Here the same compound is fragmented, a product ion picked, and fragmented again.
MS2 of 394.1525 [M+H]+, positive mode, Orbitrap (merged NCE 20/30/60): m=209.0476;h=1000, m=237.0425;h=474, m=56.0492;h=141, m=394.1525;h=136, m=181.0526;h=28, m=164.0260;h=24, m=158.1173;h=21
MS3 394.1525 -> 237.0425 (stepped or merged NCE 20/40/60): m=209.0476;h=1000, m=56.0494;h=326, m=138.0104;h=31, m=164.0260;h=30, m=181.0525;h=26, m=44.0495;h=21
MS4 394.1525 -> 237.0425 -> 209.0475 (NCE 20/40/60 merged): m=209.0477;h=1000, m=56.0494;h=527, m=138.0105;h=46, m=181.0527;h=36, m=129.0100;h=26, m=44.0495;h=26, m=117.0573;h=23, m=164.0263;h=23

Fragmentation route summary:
C19H25ClN3O4+ -(C8H15NO2)-> C11H10ClN2O2+ -(CO)-> C10H10ClN2O+
1. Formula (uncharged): C19H24ClN3O4
2. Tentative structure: C1CCN(C(=O)CN2CCN(c3cccc(Cl)c3)C2=O)CC1C(=O)OCC
